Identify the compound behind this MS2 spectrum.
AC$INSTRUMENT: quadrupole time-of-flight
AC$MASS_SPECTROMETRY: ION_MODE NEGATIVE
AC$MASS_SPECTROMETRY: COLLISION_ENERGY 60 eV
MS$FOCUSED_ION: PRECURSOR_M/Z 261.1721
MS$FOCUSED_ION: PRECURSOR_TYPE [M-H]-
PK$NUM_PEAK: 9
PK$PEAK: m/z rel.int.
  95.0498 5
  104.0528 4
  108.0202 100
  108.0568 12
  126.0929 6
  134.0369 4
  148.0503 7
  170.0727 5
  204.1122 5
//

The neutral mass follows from [M-H]- as 261.1721 + 1.0073 = 262.1794 Da.
Q: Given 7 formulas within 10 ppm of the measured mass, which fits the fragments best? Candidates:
C14H22N4O +0.1 ppm, 94%
C7H19FN10 +5.9 ppm, 23%
C12H27N2O2P -6.2 ppm, 22%
Unlike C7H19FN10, C14H22N4O can explain m/z 134.0369, namely as C6H4N3O-.
Final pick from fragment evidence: C14H22N4O, at +0.1 ppm, RDBE 6.
Explained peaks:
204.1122 C11H14N3O-, loss of C3H7N
170.0727 C10H8N3-, loss of C4H13NO
148.0503 C7H6N3O-, loss of C7H15N
134.0369 C6H4N3O-, loss of C8H17N
108.0568 C5H6N3-, loss of C9H15NO
108.0202 C4H2N3O-, loss of C10H19N
95.0498 C6H7O-, loss of C8H14N4
Which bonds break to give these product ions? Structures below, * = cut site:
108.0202 *C(=O)Nc1c[nH]nc1*
95.0498 *C(=O)C1CCCC1
The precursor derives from N-[3-(piperidin-3-yl)-1H-pyrazol-4-yl]cyclopentanecarboxamide (C14H22N4O), SMILES O=C(Nc1c[nH]nc1C1CCCNC1)C1CCCC1.
